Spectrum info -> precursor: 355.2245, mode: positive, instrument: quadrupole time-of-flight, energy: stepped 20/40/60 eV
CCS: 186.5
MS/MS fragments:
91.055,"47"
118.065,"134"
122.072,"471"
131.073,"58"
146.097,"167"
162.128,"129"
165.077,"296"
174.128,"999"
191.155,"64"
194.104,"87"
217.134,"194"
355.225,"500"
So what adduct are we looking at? [M+H]+
Empirical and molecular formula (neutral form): C19H26N6O
Name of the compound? 1-{[2-(piperidin-1-yl)phenyl]methyl}-3-{5H,6H,7H,8H-[1,2,4]triazolo[1,5-a]pyridin-8-yl}urea
Translate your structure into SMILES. O=C(NCc1ccccc1N1CCCCC1)NC1CCCn2ncnc21
